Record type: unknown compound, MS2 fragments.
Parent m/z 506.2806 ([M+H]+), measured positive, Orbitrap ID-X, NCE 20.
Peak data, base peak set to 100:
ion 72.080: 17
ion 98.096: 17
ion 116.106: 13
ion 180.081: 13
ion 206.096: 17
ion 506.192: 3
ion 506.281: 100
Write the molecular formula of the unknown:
C33H35N3O2
Give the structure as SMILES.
C(C)(C)NCC(O)COC(Cn1c2ccccc2c2ccccc21)Cn1c2ccccc2c2ccccc21
